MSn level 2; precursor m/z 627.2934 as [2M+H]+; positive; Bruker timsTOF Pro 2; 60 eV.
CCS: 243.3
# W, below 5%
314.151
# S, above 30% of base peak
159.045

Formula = C17H19N3O3
Precursor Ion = C34H39N6O6+
Fragments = 159.045 C10H7O2+
Rdbe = 10
Smiles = c1(C)oc2ccccc2c1C(=O)N1CCC2C(C1)NC(=O)N2C
